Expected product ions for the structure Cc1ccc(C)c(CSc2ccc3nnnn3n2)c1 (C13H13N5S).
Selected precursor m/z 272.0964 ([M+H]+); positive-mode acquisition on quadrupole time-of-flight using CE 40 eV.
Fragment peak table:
30-100%: 119.086 [C9H11+]. 5-30%: 91.055 [C7H7+] 104.063 [C8H8+] 105.071 [C8H9+] 117.071 [C9H9+]. 0-5%: 103.055 [C8H7+] 107.086 [C8H11+] 115.055.
